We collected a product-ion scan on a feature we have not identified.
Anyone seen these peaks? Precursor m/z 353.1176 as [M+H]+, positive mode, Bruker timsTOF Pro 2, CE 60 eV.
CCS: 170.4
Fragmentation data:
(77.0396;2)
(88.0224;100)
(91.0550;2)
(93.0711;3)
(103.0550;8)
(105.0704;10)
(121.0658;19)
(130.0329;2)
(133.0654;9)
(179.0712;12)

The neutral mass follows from [M+H]+ as 353.1176 - 1.0073 = 352.1103 Da.
10 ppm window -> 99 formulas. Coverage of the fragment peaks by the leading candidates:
C13H21FN2O6S -0.3 ppm, 100%
C17H16N6OS -0.9 ppm, 100%
C12H16F4N6S +2.8 ppm, 100%
C16H20N2O5S +2.9 ppm, 100%
Both C16H20N2O5S and C17H16N6OS annotate the same product ions, yet the formula is C16H20N2O5S (+2.9 ppm, RDBE 8).
Fragment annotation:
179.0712 C10H11O3+, loss of C6H10N2O2S
133.0654 C9H9O+, loss of C7H12N2O4S
121.0658 C8H9O+, loss of C8H12N2O4S
105.0704 C8H9+, loss of C8H12N2O5S
103.0550 C8H7+, loss of C8H14N2O5S
88.0224 C3H6NS+, loss of C13H15NO5
Possible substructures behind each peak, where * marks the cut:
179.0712 *CCc1ccc(OCC(=O)O)cc1
133.0654 *CCc1ccc(OC*)cc1
105.0704 *CCc1ccc(*)cc1
103.0550 *CCc1ccc(*)cc1
On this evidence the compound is 2-(4-{2-[(3-acetyl-1,3-thiazolidin-4-yl)formamido]ethyl}phenoxy)acetic acid (C16H20N2O5S), SMILES CC(=O)N1CSCC1C(=O)NCCc1ccc(OCC(=O)O)cc1.
